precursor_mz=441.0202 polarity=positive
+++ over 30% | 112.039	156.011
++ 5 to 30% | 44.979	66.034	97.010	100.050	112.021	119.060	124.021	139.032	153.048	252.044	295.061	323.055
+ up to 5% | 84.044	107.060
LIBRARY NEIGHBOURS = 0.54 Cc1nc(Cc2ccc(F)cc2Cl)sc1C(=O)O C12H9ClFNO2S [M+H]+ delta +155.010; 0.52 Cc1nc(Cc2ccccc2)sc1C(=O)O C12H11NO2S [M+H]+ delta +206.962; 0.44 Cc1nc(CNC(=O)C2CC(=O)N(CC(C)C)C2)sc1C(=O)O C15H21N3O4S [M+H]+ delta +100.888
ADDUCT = [M+H]+
NEUTRAL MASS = 440.0144
FORMULA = C13H12N8O4S3
FRAGMENTS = 323.055 C11H11N6O4S+; 295.061 C10H11N6O3S+; 156.011 C6H6NO2S+; 112.021 C5H6NS+; 44.979 CHS+
CLASS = Lactams / Beta lactams
GROUPS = carboxylic acid; amide; lactam; thioether
NAME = Ceftezole
SMILES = O=C(Cn1cnnn1)NC1C(=O)N2C(C(=O)O)=C(CSc3nncs3)CSC12
INSTRUMENT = Orbitrap ID-X, MSn scans merged into one pseudo-MS2
COLLISION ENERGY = merged NCE 15/20/40/60
